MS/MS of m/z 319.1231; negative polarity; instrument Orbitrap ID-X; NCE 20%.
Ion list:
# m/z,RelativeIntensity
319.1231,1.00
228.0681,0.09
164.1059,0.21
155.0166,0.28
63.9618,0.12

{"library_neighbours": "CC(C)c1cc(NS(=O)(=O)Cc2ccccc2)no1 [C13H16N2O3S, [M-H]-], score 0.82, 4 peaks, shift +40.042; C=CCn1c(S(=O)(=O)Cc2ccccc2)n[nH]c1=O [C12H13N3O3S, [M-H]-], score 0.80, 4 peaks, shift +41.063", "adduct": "[M-H]-", "formula": "C15H20N4O2S", "precursor_ion": "C15H19N4O2S-", "fragments": "228.0681 C8H12N4O2S-; 164.1059 C8H12N4-; 155.0166 C7H7O2S-; 63.9618 O2S-", "rdbe": "8", "smiles": "n1c(N(C)C)nc(C)c(NS(=O)(=O)Cc2ccccc2)c1C"}
